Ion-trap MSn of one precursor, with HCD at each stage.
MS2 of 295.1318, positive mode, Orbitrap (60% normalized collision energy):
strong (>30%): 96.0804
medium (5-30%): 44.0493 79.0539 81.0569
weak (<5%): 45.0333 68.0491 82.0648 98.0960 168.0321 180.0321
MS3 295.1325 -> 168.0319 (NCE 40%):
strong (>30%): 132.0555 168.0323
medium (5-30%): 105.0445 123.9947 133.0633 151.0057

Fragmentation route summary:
C14H20ClN4O+ -(C7H13NO)-> C7H7ClN3+
{"adduct": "[M+H]+", "formula": "C14H19ClN4O", "smiles": "COCC1(CNc2nc(C)c(C#N)cc2Cl)CCCN1"}
